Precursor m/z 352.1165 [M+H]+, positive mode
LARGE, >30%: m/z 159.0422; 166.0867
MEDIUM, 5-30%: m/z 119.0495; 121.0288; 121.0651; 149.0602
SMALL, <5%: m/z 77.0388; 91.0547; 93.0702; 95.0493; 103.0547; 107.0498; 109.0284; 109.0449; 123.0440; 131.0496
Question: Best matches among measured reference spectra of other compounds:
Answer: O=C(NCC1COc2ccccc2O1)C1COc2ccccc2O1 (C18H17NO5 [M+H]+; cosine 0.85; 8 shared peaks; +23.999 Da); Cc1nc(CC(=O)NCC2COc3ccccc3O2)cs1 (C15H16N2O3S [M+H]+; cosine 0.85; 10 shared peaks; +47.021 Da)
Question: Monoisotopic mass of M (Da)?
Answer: 351.1082
Question: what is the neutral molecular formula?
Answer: C18H16F3NO3
Question: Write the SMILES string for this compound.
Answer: O=C(Cc1cccc(C(F)(F)F)c1)NCC1COc2ccccc2O1
Question: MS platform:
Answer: Bruker timsTOF Pro 2
Question: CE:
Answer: 40 eV
Question: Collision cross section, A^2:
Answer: 176.5
